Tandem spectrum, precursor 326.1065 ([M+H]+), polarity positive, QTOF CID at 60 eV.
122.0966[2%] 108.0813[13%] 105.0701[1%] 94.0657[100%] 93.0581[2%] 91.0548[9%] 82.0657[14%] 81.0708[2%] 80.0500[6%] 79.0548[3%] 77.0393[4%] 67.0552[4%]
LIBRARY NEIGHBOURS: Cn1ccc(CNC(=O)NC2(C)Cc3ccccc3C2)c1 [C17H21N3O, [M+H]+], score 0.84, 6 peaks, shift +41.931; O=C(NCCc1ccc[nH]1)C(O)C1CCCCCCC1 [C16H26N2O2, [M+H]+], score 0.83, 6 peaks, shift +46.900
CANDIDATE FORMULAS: C15H19NO5S (+2.6 ppm), C16H12FN5O2 (+5.3 ppm), C13H22ClFNO3P (-5.4 ppm); 55 CHNOPSFCl formulas within 10 ppm
FORMULA: C15H19NO5S
SMILES: COC(=O)c1cc(S(=O)(=O)NC2C3C4CCC(C4)C23)c(C)o1
